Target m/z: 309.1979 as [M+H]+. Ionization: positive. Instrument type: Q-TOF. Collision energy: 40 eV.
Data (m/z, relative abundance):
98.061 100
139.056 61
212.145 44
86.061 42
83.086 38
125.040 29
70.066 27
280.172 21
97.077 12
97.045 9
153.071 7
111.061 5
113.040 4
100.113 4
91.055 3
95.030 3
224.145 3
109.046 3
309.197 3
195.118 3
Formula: C17H25FN2O2
Groups: amide, secondary amine, benzene ring, pyrrolidine, aryl fluoride
Name: N-[1-(2-fluorophenoxy)-3,3-dimethylbutan-2-yl]pyrrolidine-3-carboxamide
Smiles: CC(C)(C)C(COc1ccccc1F)NC(=O)C1CCNC1
